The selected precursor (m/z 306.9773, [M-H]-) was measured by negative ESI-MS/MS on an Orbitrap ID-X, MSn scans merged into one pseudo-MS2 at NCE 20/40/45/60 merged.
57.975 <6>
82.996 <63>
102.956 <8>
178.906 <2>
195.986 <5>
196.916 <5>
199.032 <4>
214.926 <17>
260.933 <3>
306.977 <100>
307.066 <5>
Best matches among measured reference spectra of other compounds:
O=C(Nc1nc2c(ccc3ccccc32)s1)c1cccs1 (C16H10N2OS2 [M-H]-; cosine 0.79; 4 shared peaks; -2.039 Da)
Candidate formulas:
C13H9ClN2OS2 (+0.3 ppm), C14H4F3O3P (-1.4 ppm), C11H10Cl2O6 (-2.8 ppm); 38 CHNOPSFCl formulas within 5 ppm
Give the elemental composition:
C13H9ClN2OS2
Annotated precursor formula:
C13H8ClN2OS2-
Notes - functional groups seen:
amide; benzene ring; thiophene; thiazole; aryl chloride
Any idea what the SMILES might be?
Cc1cc2sc(NC(=O)c3cccs3)nc2cc1Cl
